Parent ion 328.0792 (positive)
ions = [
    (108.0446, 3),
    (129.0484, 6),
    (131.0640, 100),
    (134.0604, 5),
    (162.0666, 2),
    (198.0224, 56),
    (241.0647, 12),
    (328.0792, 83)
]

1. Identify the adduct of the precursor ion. [M+H]+
2. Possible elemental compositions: C13H17N3O3S2 (+2.4 ppm), C9H13F3N5O3P (+3.4 ppm), C9H16F2N5O2PS (-3.4 ppm), C16H13F4NS (+4.4 ppm); 37 CHNOPSFCl formulas within 5 ppm
3. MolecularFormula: C13H17N3O3S2
4. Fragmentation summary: 241.0647 C10H13N2O3S+, 198.0224 C8H8NO3S+, 131.0640 C5H11N2S+
5. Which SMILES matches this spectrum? CCSC1=NCCN1S(=O)(=O)c1ccc(NC(C)=O)cc1
6. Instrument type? Orbitrap ID-X
7. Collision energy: 20% (normalized)
